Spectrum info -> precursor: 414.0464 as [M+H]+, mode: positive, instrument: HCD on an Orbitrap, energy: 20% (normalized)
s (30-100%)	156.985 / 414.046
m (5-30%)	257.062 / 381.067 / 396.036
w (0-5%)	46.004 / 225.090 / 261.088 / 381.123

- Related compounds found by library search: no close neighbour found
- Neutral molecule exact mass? 413.0401
- Elemental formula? C20H13ClFN3O2S
- Structure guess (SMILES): CN1C(=O)c2cccnc2Sc2cc(NC(=O)c3c(F)cccc3Cl)ccc21
- Name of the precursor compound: 2-chloro-6-fluoro-N-(6-methyl-5-oxo-5,6-dihydropyrido[2,3-b][1,5]benzothiazepin-9-yl)benzamide
